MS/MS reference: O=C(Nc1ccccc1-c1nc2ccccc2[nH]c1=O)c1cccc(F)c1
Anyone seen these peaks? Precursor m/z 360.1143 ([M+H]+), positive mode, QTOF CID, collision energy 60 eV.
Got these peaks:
Tall [over 30%]: 95.0292, 123.0245. Medium [5 to 30%]: 74.0151, 75.0230. Short [up to 5%]: 221.0709.
CCS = 182.3
